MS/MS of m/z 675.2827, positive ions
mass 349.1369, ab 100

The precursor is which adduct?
[2M+Na]+
State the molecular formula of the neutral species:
C16H23FN2O2S
Count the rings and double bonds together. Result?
6
Which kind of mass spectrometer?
Bruker timsTOF Pro 2
CE:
20 eV
CCS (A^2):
249.1
